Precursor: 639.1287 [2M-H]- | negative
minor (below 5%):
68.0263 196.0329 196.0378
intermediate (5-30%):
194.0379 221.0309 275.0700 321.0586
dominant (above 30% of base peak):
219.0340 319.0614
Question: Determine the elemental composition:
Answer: C14H13ClN4O3
Question: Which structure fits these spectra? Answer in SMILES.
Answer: O=C(O)Cn1cnc(NC(=O)C2CC2c2ccccc2Cl)n1
Question: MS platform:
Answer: Bruker timsTOF Pro 2
Question: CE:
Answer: 20/40/60 eV combined
Question: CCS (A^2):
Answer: 234.6
